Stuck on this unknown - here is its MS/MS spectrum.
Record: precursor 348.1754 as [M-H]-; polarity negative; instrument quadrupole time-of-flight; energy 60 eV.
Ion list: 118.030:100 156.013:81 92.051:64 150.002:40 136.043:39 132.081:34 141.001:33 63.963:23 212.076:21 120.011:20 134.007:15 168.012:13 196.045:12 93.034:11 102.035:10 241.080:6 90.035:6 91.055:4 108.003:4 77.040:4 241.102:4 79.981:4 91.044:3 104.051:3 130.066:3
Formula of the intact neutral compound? C18H27N3O2S
What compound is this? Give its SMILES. CC(C)(C)NS(=O)(=O)c1ccccc1CNC1CCCC(C#N)C1
